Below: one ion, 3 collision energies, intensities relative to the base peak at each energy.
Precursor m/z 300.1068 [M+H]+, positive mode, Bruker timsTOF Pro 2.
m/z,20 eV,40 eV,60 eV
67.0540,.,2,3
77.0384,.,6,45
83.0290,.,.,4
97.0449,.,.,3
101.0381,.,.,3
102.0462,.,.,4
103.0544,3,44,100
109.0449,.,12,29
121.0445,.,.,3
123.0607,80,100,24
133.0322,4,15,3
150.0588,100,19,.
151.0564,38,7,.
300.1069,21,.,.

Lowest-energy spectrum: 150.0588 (C5H12NO2S+) on top. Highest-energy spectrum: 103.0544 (C8H7+) on top.
Q: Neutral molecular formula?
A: C14H18FNO3S
Q: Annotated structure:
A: O=C(CCc1cccc(F)c1)NC1CCCS(=O)(=O)C1
